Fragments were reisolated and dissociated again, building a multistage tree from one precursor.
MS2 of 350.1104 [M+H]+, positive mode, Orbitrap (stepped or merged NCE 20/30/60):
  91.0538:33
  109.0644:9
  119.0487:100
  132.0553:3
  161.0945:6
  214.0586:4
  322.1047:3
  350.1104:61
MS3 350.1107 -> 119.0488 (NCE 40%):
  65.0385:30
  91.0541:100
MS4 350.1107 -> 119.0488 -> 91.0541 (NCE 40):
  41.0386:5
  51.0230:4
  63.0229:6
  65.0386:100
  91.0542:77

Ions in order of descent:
C17H15F3N3O2+ -(C9H8F3N3O)-> C8H7O+ -(CO)-> C7H7+
1. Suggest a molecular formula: C17H14F3N3O2
2. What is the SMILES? C(=O)(c1cccc(C)c1)N1N=C(c2ccncc2)CC1(O)C(F)(F)F
